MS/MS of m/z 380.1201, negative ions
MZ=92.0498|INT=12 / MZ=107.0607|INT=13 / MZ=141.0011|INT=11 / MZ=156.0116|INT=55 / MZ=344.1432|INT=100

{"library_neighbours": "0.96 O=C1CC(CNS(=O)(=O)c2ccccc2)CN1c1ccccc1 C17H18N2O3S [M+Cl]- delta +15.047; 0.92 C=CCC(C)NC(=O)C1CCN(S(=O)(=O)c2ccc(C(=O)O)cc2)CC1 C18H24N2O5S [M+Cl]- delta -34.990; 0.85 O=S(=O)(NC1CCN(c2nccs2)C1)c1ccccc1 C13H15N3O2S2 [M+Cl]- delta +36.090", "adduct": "[M+Cl]-", "neutral_mass": "345.1511", "formula": "C18H23N3O2S", "fragments": "344.1432 C18H22N3O2S-, 141.0011 C6H5O2S-", "groups": "sulfonamide, benzene ring, pyridine, piperidine", "smiles": "Cc1cc(N2CCC(CNS(=O)(=O)c3ccccc3)CC2)ccn1", "instrument": "Orbitrap ID-X", "collision_energy": "merged NCE 15/20/60"}
